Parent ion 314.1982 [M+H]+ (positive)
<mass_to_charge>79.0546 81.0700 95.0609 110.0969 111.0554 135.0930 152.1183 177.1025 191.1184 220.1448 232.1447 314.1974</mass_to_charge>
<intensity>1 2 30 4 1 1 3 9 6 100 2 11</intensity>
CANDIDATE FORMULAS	C17H23N5O (+2.1 ppm), C17H31NS2 (+3.6 ppm), C9H27N7O3S (+4.2 ppm), C13H29ClFN3O2 (-7.4 ppm); 17 CHNOPSFCl formulas within 10 ppm
FORMULA	C17H23N5O
FRAGMENTS	220.1448 C12H18N3O+; 191.1184 C11H15N2O+; 177.1025 C10H13N2O+; 110.0969 C7H12N+; 95.0609 C5H7N2+
SMILES	n1nc(C23CCCC2CN(Cc2c[nH]nc2C)C3)oc1C1CC1
INSTRUMENT	Bruker timsTOF Pro 2
COLLISION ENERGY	stepped 20/40/60 eV
CCS	179.7
